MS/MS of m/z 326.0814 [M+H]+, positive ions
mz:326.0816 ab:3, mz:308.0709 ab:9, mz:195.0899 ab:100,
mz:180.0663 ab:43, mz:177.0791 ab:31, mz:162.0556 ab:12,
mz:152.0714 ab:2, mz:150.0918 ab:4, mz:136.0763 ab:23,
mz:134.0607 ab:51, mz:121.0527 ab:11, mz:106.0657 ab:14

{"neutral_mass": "325.0732", "formula": "C13H15N3O5S", "fragments": "180.0663 C9H10NO3+, 177.0791 C10H11NO2+, 136.0763 C8H10NO+, 134.0607 C8H8NO+, 106.0657 C7H8N+", "smiles": "COc1ccc(CCC(=O)O)cc1NS(=O)(=O)c1c[nH]cn1", "instrument": "Bruker timsTOF Pro 2", "collision_energy": "stepped 20/40/60 eV"}
